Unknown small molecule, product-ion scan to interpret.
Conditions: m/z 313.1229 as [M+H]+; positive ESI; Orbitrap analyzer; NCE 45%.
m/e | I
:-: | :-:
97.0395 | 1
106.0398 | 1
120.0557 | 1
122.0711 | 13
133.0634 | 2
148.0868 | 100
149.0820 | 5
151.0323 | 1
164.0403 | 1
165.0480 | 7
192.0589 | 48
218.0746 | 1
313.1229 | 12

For [M+H]+ the neutral molecule weighs 313.1229 - 1.0073 = 312.1156.
How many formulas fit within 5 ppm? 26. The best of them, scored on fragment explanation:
C7H17F5N6S +0.2 ppm, 86%
C15H16N6S -0.3 ppm, 99%
C14H18ClFN4O +1.0 ppm, 100%
C12H17FN6OS -4.0 ppm, 100%
Fragment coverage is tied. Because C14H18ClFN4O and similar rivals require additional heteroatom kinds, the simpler C15H16N6S is chosen (-0.3 ppm; RDBE 11).
Assigned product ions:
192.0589 C9H10N3S+, loss of C6H7N3
149.0820 C7H9N4+, loss of C8H8N2S
148.0868 C8H10N3+, loss of C7H7N3S
122.0711 C6H8N3+, loss of C9H9N3S
Substructure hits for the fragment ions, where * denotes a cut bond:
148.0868 *CCN(CC*)c1ncccn1
Here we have 2-(4-{7-methylthieno[3,2-d]pyrimidin-4-yl}piperazin-1-yl)pyrimidine, C15H16N6S, whose SMILES is Cc1csc2c(N3CCN(c4ncccn4)CC3)ncnc12.
